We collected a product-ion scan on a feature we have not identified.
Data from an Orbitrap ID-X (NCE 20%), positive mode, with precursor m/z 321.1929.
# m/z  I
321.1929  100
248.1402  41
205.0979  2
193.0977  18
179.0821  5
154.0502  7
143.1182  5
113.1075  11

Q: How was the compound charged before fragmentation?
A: [M+H]+
Q: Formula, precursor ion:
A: C16H25N4O3+
Q: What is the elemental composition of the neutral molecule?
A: C16H24N4O3
Q: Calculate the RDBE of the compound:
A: 7
Q: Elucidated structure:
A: CCNC(=O)CN1CCCN(C(=O)c2cccn(C)c2=O)CC1
